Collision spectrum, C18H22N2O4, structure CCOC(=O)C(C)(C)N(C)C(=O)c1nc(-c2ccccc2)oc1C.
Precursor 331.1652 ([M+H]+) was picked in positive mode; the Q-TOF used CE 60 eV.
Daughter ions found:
mass/charge | norm. int. (%)
----- | -----
77.039 | 2
89.039 | 12
116.050 | 100
144.045 | 26
158.060 | 4
186.055 | 6
CCS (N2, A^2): 180.6
